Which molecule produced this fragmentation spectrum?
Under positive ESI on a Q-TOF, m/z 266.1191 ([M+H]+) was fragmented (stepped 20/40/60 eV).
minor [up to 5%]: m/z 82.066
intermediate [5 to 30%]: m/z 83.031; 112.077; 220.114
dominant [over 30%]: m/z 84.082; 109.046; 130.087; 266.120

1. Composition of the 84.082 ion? C5H10N+
2. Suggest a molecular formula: C14H16FNO3
3. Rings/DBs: 7
4. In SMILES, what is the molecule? CC1(C(=O)O)CCN(C(=O)Cc2cccc(F)c2)C1
